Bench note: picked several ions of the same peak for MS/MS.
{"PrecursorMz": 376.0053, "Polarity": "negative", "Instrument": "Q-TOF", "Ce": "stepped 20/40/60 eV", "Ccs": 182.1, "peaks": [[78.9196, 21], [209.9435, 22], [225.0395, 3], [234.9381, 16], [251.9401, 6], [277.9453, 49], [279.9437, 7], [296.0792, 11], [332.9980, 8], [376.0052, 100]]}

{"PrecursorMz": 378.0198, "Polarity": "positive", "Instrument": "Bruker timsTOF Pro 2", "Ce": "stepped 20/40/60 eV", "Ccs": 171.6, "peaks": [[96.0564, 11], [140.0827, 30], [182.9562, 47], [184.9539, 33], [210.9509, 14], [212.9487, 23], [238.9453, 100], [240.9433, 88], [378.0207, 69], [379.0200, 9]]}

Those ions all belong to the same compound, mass 377.0126 from 376.0053 as [M-H]-; 377.0125 from 378.0198 as [M+H]+.
Formula: C14H12BrN5O3
Fragments: from the [M-H]- precursor, 332.9980 C13H10BrN4O2-; 296.0792 C14H10N5O3-; 78.9196 Br-
Smiles: c1(-c2cc(Br)cc3[nH]c(=O)[nH]c23)nc(C2CCC(=O)NC2)no1
Name: 6-bromo-4-[3-(6-oxopiperidin-3-yl)-1,2,4-oxadiazol-5-yl]-2,3-dihydro-1H-1,3-benzodiazol-2-one
